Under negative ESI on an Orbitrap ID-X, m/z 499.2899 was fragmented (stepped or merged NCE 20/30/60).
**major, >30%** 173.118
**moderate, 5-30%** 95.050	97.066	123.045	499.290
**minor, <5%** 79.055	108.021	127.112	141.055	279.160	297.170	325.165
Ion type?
[M-H]-
Can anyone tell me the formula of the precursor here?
C26H43O9-
Based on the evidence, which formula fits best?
C26H44O9
Q: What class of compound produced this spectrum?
Fatty acids and conjugates
Natural-product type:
Polyketides > Linear polyketides
Candidate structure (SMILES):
CC(=CC(=O)OCCCCCCCCC(=O)O)CC1OCC(CC2OC2C(C)C(C)O)C(O)C1O
Chemical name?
Mupirocin
